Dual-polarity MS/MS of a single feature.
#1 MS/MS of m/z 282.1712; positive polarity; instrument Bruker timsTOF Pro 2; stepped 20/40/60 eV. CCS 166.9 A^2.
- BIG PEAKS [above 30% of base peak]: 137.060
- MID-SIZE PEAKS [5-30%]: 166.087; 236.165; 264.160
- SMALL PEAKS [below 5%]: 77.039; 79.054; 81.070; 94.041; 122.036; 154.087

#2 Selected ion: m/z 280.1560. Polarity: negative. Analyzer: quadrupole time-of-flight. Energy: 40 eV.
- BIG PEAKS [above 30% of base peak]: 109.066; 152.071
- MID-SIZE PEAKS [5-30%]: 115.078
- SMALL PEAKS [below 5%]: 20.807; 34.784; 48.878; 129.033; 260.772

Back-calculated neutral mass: 281.1639 from 282.1712 as [M+H]+, 281.1633 from 280.1560 as [M-H]-.
formula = C15H23NO4
fragments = from the [M-H]- precursor, 152.071 C8H10NO2-; 115.078 C6H11O2-; 109.066 C7H9O-
smiles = CCc1cc(C)c(C(=O)NCC(CC)(CC)C(=O)O)o1
